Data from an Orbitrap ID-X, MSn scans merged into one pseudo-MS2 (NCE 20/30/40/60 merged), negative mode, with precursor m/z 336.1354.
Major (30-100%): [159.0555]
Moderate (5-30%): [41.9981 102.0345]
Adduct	[M-H]-
Neutral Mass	337.1426
Candidate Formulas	C19H19N3O3 (+0.1 ppm), C17H21F2N3S (+0.7 ppm), C17H24NO4P (-4.8 ppm); 25 CHNOPSFCl formulas within 5 ppm
Formula	C19H19N3O3
Diagnostic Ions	41.9981 = cyanate
Smiles	O=C(Cc1n[nH]c(=O)c2ccccc12)NC(CO)Cc1ccccc1
